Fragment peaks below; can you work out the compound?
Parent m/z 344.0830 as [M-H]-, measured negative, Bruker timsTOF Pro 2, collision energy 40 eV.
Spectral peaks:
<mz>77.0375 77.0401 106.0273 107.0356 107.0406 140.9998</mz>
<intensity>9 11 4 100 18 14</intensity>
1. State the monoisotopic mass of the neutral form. 345.0896
2. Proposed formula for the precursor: C15H14N5O3S-
3. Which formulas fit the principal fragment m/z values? 107.0356 C4H3N4-, 77.0401 C6H5-
4. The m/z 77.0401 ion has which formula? C6H5-
5. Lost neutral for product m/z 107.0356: C11H11NO3S
6. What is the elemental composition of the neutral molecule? C15H15N5O3S
7. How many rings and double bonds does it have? 11
8. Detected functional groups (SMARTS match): sulfonamide; benzene ring; pyrrolidine; pyrazole
9. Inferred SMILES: O=S(=O)(c1ccccc1)N1CCCC1c1nc(-c2cc[nH]n2)no1
